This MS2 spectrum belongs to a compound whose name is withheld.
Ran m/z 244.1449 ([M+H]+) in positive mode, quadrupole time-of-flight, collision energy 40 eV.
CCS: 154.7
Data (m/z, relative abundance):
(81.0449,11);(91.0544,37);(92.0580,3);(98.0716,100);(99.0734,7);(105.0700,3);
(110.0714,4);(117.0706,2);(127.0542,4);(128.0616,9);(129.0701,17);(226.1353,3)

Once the [M+H]+ adduct is accounted for, M = 244.1449 - 1.0073 = 243.1376 Da.
formula_candidates=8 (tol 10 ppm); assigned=C14H17N3O; error=+1.9 ppm; rdbe=8
How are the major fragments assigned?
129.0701 C10H9+, loss of C4H9N3O
128.0616 C10H8+, loss of C4H10N3O
98.0716 C4H8N3+, loss of C10H10O
91.0544 C7H7+, loss of C7H11N3O; benzyl/tropylium
81.0449 C4H5N2+, loss of C10H13NO
Fragments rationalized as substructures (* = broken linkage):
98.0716 *Nc1cc(C)n[nH]1
91.0544 *Cc1ccccc1
81.0449 *c1cc(C)n[nH]1
The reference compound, Cc1cc(NC(=O)CCCc2ccccc2)[nH]n1, has the formula C14H17N3O.
